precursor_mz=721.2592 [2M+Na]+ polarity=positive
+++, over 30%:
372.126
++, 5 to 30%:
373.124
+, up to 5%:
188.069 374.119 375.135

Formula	C18H23NO4S
Precursor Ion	C36H46N2NaO8S2+
Smiles	N(C)(C(=O)COc1ccc2ccccc2c1)C(C)CS(=O)(=O)CC
Instrument	Bruker timsTOF Pro 2
Collision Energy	40 eV
Ccs	240.4
